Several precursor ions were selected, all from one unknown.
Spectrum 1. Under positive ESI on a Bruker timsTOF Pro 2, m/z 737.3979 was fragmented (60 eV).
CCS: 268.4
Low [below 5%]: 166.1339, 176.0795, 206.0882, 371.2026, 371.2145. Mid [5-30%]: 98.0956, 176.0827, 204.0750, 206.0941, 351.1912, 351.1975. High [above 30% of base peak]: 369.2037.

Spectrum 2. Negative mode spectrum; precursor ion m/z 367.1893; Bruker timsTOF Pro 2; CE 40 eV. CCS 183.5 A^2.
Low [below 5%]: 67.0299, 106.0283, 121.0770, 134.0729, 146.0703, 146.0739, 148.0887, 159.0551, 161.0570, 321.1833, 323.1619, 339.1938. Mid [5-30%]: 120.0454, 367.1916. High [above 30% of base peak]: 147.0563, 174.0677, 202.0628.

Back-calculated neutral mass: 368.1953 from 737.3979 as [2M+H]+; 368.1966 from 367.1893 as [M-H]-.
1. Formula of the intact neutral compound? C19H24N6O2
2. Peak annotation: from the [2M+H]+ precursor, 369.2037 C19H25N6O2+; 351.1912 C19H23N6O+; 206.0941 C10H12N3O2+; 176.0827 C9H10N3O+; 98.0956 C6H12N+
3. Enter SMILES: Cc1nc2cc(=O)[nH]n2c(C)c1CC(=O)N1CCC(Cn2cccn2)CC1
